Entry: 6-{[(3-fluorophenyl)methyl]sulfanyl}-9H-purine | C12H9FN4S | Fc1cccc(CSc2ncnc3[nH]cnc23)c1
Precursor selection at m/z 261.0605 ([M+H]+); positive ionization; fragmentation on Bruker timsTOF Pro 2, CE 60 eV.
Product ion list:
over 30%: 83.0295 109.0451 [C7H6F+]
5 to 30%: 89.0387 [C7H5+]
